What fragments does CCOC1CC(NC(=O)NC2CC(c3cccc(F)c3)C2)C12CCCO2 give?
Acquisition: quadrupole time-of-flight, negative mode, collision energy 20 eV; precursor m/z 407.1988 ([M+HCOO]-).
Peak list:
137.0431 (3)
164.0515 (6)
315.1505 (9)
348.1501 (8)
361.1565 (58)
361.1930 (100) C20H26FN2O3-
